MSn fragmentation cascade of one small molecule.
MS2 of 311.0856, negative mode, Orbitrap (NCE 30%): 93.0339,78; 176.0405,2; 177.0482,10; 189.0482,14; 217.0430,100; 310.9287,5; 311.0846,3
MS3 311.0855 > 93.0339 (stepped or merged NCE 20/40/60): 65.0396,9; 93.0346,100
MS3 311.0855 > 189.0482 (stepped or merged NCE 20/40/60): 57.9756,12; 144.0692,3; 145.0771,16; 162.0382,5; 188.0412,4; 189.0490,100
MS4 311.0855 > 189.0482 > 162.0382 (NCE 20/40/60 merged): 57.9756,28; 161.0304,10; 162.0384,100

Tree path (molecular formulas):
C17H15N2O2S- -(C11H10N2OS)-> C6H5O-
C17H15N2O2S- -(C7H6O2)-> C10H9N2S- -(CHN)-> C9H8NS-
What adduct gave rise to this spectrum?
[M-H]-
Deduce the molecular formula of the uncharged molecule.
C17H16N2O2S
SMILES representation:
Cc1cc2nc(SCC(=O)c3ccc(O)cc3)[nH]c2cc1C
